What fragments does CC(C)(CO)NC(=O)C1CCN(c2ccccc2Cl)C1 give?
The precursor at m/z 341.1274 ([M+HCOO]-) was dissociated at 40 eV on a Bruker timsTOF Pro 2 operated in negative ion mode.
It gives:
84.046 45
90.035 32
126.012 100
168.104 91
210.967 3
Collision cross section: 182.6
